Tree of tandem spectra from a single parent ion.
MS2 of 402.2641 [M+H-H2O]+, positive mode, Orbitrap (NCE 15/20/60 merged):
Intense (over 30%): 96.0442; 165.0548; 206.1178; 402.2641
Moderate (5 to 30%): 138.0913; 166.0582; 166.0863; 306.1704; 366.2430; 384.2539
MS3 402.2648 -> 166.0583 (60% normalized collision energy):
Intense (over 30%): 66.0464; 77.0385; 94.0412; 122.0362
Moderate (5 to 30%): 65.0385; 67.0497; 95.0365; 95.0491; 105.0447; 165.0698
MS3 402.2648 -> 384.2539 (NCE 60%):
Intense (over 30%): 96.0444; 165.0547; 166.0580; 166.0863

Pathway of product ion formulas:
C24H36NO4+ -(H2O)-> C24H34NO3+
Formula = C24H37NO5
Smiles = C(C)(C)CC1NC(=O)C23C(=O)CC(O)C(O)C(O)CCC(C)=CC2C=C(C)C(C)C13
